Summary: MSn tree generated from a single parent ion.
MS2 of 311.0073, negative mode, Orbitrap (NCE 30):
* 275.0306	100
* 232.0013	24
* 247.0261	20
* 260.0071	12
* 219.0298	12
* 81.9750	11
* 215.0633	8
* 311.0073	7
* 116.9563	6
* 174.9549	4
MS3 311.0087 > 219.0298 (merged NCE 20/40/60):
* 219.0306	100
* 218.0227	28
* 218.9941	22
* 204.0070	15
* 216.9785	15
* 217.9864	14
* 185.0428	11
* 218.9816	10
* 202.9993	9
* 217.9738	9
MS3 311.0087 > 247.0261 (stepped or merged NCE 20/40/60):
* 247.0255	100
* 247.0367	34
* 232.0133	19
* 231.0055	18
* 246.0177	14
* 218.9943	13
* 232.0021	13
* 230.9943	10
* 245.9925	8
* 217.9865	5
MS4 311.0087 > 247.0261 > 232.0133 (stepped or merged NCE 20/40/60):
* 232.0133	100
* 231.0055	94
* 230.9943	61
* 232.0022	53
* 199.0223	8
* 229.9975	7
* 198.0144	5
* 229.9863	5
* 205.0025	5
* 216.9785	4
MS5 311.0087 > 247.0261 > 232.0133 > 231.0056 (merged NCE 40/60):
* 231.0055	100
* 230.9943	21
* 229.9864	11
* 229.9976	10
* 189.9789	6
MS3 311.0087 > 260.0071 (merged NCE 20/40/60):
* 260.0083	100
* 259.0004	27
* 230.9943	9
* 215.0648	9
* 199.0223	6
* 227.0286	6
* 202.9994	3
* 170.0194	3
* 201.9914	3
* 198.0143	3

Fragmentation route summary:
C13H12ClN2OS2- -(CH4Cl)-> C12H8N2OS2-
What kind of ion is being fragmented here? [M-H]-
Elemental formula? C13H13ClN2OS2
Identify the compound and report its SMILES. Cc1scc(C(=O)NN=Cc2ccc(Cl)s2)c1CC
Title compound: N'-[(5-chloro-2-thienyl)methylene]-4-ethyl-5-methyl-3-thiophenecarbohydrazide
